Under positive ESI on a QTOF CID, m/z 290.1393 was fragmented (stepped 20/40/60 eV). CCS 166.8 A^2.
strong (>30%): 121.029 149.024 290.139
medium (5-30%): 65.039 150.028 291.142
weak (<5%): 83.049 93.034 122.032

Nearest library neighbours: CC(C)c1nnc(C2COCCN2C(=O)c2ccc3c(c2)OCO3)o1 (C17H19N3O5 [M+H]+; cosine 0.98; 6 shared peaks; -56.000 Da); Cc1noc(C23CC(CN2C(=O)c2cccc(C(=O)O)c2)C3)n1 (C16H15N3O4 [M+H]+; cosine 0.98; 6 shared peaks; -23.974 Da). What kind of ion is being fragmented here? [M+H]+. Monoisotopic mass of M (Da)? 289.1314. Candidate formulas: C16H19NO4 (+2.1 ppm), C14H21F2NOS (+2.9 ppm), C14H24FNS2 (-4.8 ppm), C11H19F4NO3 (+6.6 ppm), C17H20FNS (+6.8 ppm); 22 CHNOPSFCl formulas within 10 ppm. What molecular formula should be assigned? C16H19NO4. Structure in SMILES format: O=C(O)c1cccc(C(=O)N(CC2CCOC2)C2CC2)c1.
